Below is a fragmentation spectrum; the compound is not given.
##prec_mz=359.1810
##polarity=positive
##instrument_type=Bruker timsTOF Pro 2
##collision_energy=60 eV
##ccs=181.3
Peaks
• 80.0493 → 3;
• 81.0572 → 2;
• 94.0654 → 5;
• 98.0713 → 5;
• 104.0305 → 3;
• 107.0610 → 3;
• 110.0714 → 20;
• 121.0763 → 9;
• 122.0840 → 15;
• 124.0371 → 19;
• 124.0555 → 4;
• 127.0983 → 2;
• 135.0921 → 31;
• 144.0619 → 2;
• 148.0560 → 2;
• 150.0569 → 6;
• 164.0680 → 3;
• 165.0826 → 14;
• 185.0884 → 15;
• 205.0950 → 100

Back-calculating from [M+H]+, 359.1810 - 1.0073 yields a neutral mass of 358.1737 Da.
64 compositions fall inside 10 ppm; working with C15H21F3N6O (+2.3 ppm; RDBE 7).
Formulas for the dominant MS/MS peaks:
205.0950 C9H12F3N2+, loss of C6H10N4O
185.0884 C9H11F2N2+, loss of C6H11FN4O
165.0826 C9H10FN2+, loss of C6H12F2N4O
135.0921 C8H11N2+, loss of C7H11F3N4O
121.0763 C7H9N2+, loss of C8H13F3N4O
110.0714 C5H8N3+, loss of C10H14F3N3O
98.0713 C4H8N3+, loss of C11H14F3N3O
Spectrum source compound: Cc1nc(CCNC(=O)C(C)c2c(C)nn(CC(F)(F)F)c2C)n[nH]1, C15H21F3N6O.
